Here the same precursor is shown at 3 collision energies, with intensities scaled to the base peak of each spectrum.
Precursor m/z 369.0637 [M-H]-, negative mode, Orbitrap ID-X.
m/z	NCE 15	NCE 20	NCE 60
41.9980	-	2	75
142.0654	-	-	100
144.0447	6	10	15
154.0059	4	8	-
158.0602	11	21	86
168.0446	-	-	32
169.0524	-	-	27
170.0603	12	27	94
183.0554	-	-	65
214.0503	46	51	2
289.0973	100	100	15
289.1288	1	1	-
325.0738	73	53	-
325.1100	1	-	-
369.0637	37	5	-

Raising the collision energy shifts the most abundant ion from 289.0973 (C18H13N2O2-) to 142.0654 (C10H8N-).
Based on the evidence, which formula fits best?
C19H15ClN2O4
In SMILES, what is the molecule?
Clc1ccccc1C(=O)NC(Cc1cc(=O)[nH]c2ccccc12)C(=O)O
